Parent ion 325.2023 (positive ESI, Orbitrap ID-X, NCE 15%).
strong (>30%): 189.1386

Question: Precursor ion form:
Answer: [M+H]+
Question: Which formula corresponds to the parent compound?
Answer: C19H24N4O
Question: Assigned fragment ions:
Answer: 189.1386 C12H17N2+
Question: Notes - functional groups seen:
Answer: tertiary amine; pyridine; piperidine
Question: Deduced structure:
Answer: c1ccc(CN2CCC(COc3ccc(C4CC4)nn3)CC2)nc1
